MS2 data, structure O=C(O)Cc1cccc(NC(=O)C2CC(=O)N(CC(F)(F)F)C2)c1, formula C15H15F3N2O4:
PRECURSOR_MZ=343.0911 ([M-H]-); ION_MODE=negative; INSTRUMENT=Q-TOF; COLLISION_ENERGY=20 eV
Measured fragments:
	343.089 = 0.102 C15H14F3N2O4-
	299.102 = 1.000 C14H14F3N2O2-
	279.094 = 0.091 C14H13F2N2O2-
	279.090 = 0.070
	188.073 = 0.194
	180.030 = 0.020
